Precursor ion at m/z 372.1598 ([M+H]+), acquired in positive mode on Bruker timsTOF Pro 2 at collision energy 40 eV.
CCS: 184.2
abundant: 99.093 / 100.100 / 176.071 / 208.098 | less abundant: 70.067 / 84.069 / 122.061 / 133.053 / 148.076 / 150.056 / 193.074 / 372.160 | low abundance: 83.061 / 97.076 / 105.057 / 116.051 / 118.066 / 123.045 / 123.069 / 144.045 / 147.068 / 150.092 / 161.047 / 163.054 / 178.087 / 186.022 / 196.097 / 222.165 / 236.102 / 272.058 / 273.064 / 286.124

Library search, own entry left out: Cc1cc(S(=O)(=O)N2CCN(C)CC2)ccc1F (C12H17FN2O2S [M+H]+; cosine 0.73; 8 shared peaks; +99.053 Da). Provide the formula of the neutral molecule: C16H25N3O5S. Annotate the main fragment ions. 208.098 C11H14NO3+; 100.100 C5H12N2+; 99.093 C5H11N2+. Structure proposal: COc1ccc(S(=O)(=O)N2CCN(C)CC2)cc1NC(=O)C(C)OC.
